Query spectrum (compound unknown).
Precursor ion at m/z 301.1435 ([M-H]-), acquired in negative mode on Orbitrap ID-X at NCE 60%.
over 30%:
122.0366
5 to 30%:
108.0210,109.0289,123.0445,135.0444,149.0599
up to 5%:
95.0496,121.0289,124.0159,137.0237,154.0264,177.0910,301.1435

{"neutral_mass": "302.1518", "precursor_ion": "C18H21O4-", "fragments": "122.0366 C7H6O2-, 109.0289 C6H5O2-, 108.0210 C6H4O2-", "formula": "C18H22O4", "rdbe": "8", "class": "Lignans, neolignans and related compounds > Dibenzylbutane lignans", "np_class": "Shikimates and Phenylpropanoids > Lignans > Dibenzylbutane lignans", "groups": "phenol, benzene ring", "smiles": "Oc1cc(CC(C)C(C)Cc2ccc(O)c(O)c2)ccc1O", "name": "Masoprocol"}
